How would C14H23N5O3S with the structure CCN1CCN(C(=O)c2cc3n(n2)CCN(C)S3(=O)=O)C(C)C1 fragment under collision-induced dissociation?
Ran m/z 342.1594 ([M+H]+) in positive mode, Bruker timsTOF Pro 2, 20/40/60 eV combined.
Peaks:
173.9960 | 118 "C4H4N3O3S+"; 213.0462 | 89; 214.0291 | 788 "C7H8N3O3S+"; 257.0694 | 252 "C9H13N4O3S+"; 258.0768 | 82; 299.1305 | 175; 342.1560 | 1000 "C14H24N5O3S+"
CCS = 208.6
